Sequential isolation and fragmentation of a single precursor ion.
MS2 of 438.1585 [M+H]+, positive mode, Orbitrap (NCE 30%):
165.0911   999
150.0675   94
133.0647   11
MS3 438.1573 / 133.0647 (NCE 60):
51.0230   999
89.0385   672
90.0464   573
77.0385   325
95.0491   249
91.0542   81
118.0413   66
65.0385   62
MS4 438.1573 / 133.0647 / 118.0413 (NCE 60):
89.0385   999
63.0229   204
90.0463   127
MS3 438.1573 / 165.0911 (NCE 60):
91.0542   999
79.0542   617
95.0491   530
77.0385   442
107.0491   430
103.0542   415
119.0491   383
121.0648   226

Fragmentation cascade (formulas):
C22H21FN5O4+, minus C13H12FN5O3 gives C9H9O+, minus CH3 gives C8H6O+
C22H21FN5O4+, minus C12H8FN5O2 gives C10H13O2+
formula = C22H20FN5O4
smiles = COc1ccc(CCNc2ncc3c(=O)n(-c4cccc(F)c4)c(=O)[nH]c3n2)cc1OC
